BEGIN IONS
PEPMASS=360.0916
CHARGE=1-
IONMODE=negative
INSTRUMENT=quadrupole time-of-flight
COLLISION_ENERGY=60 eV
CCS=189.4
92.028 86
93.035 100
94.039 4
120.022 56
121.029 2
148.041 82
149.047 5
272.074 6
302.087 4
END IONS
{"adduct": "[M-H]-", "formula": "C18H19NO5S", "smiles": "CC1(CNC(=O)c2ccc(OCC(=O)O)cc2)OCCc2sccc21"}
